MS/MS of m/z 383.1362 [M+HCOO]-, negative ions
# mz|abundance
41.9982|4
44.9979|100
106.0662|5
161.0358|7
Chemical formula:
C18H18N4O3
Interpreted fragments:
161.0358 C8H5N2O2-; 106.0662 C7H8N-; 41.9982 CNO-
Inferred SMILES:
Cc1cccc(NC(=O)NCCn2nc(-c3ccco3)ccc2=O)c1
Instrument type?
Orbitrap ID-X
Collision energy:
NCE 60
